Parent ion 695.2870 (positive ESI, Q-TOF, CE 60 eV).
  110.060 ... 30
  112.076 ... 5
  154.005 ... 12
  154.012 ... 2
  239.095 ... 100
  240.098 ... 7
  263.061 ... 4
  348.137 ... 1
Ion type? [2M+H]+
Neutral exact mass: 347.1401
Candidate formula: C18H22ClN3O2
Determine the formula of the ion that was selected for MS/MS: C36H45Cl2N6O4+
Identify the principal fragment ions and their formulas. 239.095 C12H16ClN2O+, 154.005 C7H5ClNO+, 110.060 C6H8NO+
What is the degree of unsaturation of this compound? 9
What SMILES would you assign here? Cc1nc(CNc2ccc(C(=O)N3CCCCC3)c(Cl)c2)oc1C
Putative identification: 3-chloro-N-[(4,5-dimethyl-1,3-oxazol-2-yl)methyl]-4-(piperidine-1-carbonyl)aniline
